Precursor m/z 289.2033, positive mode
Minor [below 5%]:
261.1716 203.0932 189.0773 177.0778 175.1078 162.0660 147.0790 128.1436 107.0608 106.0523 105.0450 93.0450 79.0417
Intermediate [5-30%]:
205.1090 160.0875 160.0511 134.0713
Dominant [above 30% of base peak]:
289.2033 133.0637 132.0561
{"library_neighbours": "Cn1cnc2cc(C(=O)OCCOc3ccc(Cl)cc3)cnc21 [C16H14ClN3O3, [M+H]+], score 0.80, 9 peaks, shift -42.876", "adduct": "[M+H]+", "formula": "C16H24N4O", "precursor_ion": "C16H25N4O+", "fragments": "205.1090 C10H13N4O+; 134.0713 C7H8N3+; 132.0561 C7H6N3+", "groups": "amide; pyridine; imidazole", "smiles": "n1cn(C)c2nc(C(=O)N(CC)CC(CC)CC)ccc12", "instrument": "Bruker timsTOF Pro 2", "collision_energy": "stepped 20/40/60 eV", "ccs": "178.4"}
